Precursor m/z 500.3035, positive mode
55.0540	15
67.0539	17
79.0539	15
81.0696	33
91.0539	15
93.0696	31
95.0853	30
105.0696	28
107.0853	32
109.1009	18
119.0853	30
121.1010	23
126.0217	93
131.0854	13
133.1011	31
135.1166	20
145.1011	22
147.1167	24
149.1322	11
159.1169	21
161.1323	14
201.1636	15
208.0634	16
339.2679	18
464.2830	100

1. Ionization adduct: [M+H]+
2. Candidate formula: C26H45NO6S
3. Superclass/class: Steroids and steroid derivatives / Bile acids, alcohols and derivatives
4. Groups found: amide, alcohol, sulfonic acid, steroid-type tetracycle
5. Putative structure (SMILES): CC(CCC(=O)NCCS(=O)(=O)O)C1CCC2C3C(O)CC4CC(O)CCC4(C)C3CCC12C
6. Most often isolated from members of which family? Hominidae
7. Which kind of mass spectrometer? Orbitrap ID-X
8. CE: NCE 15/20/60 merged
